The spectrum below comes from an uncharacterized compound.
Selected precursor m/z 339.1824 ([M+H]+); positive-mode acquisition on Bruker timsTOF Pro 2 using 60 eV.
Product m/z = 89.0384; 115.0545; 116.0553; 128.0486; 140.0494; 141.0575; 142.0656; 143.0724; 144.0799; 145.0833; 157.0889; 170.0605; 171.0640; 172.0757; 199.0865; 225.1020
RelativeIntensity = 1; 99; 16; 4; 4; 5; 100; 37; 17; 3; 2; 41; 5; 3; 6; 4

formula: C19H22N4O2
groups: amide; urea; benzene ring; pyridine; piperidine
smiles: Cc1ccc2cc(C(=O)N3CCCC(N4CCNC4=O)C3)ccc2n1
